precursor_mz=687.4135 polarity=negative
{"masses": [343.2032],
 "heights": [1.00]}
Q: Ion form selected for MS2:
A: [2M-H]-
Q: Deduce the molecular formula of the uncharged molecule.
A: C20H28N2O3
Q: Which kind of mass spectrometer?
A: Bruker timsTOF Pro 2
Q: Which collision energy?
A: 20 eV
Q: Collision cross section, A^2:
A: 261.1
